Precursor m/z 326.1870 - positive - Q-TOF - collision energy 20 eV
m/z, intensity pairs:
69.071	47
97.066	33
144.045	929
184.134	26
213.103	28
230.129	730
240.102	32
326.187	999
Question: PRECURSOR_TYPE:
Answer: [M+H]+
Question: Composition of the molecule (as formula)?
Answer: C19H23N3O2
Question: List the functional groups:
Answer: amide; benzene ring; indole; pyrrolidine
Question: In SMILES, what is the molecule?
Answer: O=C(NC1CCN(C(=O)C2CCCC2)C1)c1cccc2cc[nH]c12
